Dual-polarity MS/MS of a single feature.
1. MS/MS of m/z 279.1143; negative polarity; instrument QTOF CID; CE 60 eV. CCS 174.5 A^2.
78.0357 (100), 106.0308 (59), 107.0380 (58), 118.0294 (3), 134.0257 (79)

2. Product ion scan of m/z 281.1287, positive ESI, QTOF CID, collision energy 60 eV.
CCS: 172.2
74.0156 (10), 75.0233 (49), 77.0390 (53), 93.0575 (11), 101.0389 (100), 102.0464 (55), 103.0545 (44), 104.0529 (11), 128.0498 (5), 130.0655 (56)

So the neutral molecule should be 280.1216 from 279.1143 as [M-H]-, 280.1214 from 281.1287 as [M+H]+.
FORMULA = C17H16N2O2
FRAGMENTS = from the [M+H]+ precursor, 130.0655 C9H8N+; 102.0464 C8H6+; 101.0389 C8H5+; 77.0390 C6H5+; 75.0233 C6H3+
SMILES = C#Cc1cccc(NCC(=O)Nc2ccc(OC)cc2)c1
